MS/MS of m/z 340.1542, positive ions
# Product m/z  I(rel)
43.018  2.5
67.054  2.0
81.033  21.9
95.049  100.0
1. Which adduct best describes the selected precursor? [M+H]+
2. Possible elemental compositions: C20H21NO4 (-0.4 ppm), C15H22ClN5O2 (+2.1 ppm), C15H24F3NO2S (-3.1 ppm), C13H18F5N5 (-3.9 ppm), C13H23F6NS (+4.1 ppm); 25 CHNOPSFCl formulas within 5 ppm
3. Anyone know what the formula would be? C20H21NO4
4. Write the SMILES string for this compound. Cc1cccc(OCC(=O)N(Cc2ccco2)Cc2ccc(C)o2)c1
5. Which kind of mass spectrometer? Orbitrap ID-X
6. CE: NCE 60
